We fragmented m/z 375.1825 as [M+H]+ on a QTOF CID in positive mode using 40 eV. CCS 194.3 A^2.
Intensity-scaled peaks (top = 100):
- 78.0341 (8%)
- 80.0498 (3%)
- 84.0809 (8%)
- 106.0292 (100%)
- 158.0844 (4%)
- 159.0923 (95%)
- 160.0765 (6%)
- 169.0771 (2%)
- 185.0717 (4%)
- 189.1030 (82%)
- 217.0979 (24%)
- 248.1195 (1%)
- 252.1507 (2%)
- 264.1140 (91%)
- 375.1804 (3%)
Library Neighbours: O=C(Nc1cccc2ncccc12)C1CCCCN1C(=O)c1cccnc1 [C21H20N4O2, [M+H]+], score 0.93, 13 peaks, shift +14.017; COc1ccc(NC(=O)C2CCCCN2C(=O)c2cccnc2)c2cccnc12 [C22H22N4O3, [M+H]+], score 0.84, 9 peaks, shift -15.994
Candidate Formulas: C22H22N4O2 (+2.5 ppm), C19H26ClF3N2 (+4.2 ppm), C13H28ClFN4O5 (+5.3 ppm), C12H26N10S2 (-8.3 ppm), C16H33ClFO4P (-9.8 ppm); 81 CHNOPSFCl formulas within 10 ppm
Formula: C22H22N4O2
Precursor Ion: C22H23N4O2+
Groups: amide, benzene ring, pyridine, piperidine
Smiles: Cc1ccc(NC(=O)C2CCCCN2C(=O)c2cccnc2)c2cccnc12
